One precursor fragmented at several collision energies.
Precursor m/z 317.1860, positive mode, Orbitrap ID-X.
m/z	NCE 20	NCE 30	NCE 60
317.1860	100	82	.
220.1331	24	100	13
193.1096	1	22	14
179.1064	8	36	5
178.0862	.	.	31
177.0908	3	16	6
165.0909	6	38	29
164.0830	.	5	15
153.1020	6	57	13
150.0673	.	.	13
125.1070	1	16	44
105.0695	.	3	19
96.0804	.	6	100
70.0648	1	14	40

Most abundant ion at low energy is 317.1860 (C18H25N2O3+); at high energy it is 96.0804 (C6H10N+).
By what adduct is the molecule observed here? [M+H]+. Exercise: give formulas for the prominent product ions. 220.1331 C13H18NO2+, 193.1096 C11H15NO2+, 179.1064 C11H15O2+, 178.0862 C10H12NO2+, 177.0908 C11H13O2+, 165.0909 C10H13O2+, 164.0830 C10H12O2+, 153.1020 C8H13N2O+. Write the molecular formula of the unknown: C18H24N2O3. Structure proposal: COc1cc2c(cc1OC)CN(C1CCN(C3CC3)C1=O)CC2.
